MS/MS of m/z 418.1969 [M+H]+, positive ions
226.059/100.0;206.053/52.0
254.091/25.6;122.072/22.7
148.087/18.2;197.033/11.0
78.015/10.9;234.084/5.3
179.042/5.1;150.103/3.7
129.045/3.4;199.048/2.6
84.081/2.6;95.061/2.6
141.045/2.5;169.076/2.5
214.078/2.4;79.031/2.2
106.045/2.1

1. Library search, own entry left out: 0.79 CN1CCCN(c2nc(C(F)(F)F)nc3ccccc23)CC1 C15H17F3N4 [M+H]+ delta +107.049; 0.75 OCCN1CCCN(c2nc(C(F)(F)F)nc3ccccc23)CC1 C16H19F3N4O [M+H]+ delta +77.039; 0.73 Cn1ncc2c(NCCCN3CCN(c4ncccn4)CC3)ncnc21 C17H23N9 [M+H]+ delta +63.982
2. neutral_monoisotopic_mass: 417.1889
3. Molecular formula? C20H22F3N7
4. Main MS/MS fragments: 254.091 C12H11F3N3+, 226.059 C10H7F3N3+, 206.053 C10H6F2N3+
5. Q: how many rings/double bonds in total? 12
6. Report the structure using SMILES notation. FC(F)(F)c1nc(NCCCN2CCN(c3ncccn3)CC2)c2ccccc2n1
7. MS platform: Bruker timsTOF Pro 2
8. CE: 60 eV
9. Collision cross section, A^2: 191.9
